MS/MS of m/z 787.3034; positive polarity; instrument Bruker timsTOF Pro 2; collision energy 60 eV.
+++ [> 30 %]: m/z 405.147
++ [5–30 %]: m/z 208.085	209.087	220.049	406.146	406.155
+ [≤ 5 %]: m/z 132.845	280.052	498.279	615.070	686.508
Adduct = [2M+Na]+
Neutral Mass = 382.1576
Formula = C19H22N6OS
Fragments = 405.147 C19H22N6NaOS+, 208.085 C11H11N3Na+
Smiles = CC(C)n1nccc1NC(=O)CSc1nc(C2CC2)n(-c2ccccc2)n1
